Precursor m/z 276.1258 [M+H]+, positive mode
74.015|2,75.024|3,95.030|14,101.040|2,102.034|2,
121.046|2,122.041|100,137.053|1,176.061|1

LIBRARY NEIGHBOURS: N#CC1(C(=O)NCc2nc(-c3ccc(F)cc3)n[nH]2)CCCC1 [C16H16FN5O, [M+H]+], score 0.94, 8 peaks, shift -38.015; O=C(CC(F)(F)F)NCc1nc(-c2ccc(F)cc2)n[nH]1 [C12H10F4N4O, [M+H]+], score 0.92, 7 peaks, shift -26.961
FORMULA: C13H14FN5O
FRAGMENTS: 95.030 C6H4F+
SMILES: O=C(NCc1nc(-c2ccc(F)cc2)n[nH]1)NC1CC1
NAME: 3-cyclopropyl-1-{[3-(4-fluorophenyl)-1H-1,2,4-triazol-5-yl]methyl}urea
INSTRUMENT: Bruker timsTOF Pro 2
COLLISION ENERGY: 60 eV
CCS: 164.2
